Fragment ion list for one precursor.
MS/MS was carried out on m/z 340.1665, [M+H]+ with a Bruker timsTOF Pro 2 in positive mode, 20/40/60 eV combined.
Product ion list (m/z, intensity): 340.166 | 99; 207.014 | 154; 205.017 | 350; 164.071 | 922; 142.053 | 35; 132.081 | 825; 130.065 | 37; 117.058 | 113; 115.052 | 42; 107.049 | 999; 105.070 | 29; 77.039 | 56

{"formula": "C19H21N3O3", "groups": "amide, aniline nitrogen, benzene ring", "smiles": "NC(=O)COc1ccc(CNC(=O)CN2CCc3ccccc32)cc1"}
